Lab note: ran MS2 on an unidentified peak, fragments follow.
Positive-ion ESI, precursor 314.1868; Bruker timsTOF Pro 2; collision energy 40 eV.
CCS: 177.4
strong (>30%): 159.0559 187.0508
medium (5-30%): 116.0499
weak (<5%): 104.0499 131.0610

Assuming [M+H]+, what neutral mass results? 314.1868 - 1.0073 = 313.1795 Da.
Against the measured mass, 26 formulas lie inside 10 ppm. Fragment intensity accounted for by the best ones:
C18H23N3O2 +1.6 ppm, 100%
C16H28NO3P -3.7 ppm, 93%
C17H28ClNO2 -4.3 ppm, 93%
C13H24ClN7 +4.3 ppm, 92%
The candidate C18H23N3O2 wins on explained fragment intensity; error +1.6 ppm, RDBE 9.
Interpreting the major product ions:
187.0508 C10H7N2O2+, loss of C8H17N
159.0559 C9H7N2O+, loss of C9H17NO
116.0499 C8H6N+, loss of C10H18N2O2
Likely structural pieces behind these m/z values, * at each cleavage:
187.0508 *C(=O)c1cccc(-n2cc[nH]c2=O)c1
159.0559 *c1cccc(-n2cc[nH]c2=O)c1
Confirmed: CC(C)C1CCN(C(=O)c2cccc(-n3cc[nH]c3=O)c2)CC1 (C18H23N3O2).
